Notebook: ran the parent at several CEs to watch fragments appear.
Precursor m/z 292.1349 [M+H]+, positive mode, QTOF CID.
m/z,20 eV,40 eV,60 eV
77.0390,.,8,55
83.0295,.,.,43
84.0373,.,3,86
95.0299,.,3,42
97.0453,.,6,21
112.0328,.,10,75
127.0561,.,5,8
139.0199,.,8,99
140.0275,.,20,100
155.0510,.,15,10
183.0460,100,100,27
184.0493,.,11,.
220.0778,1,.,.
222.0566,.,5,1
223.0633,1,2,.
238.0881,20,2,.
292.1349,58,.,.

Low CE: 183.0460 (C9H8FO3+) most intense. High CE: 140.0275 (C7H5FO2+) most intense.
List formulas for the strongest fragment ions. 238.0881 C12H13FNO3+; 183.0460 C9H8FO3+; 155.0510 C8H8FO2+; 140.0275 C7H5FO2+; 139.0199 C7H4FO2+; 112.0328 C6H5FO+; 97.0453 C6H6F+; 95.0299 C6H4F+. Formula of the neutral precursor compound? C16H18FNO3. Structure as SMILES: C#CCN(CC1CC1)C(=O)c1cc(OC)c(OC)cc1F.
